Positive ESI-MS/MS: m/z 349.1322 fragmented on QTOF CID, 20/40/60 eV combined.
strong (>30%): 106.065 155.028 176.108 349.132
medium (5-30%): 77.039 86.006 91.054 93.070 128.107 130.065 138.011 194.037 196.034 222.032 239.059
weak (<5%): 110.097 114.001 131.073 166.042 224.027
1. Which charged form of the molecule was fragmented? [M+H]+
2. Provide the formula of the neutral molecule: C18H21ClN2O3
3. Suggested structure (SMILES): O=C1C(C(=O)N2C3CCC2CC(O)C3)CCN1c1cccc(Cl)c1
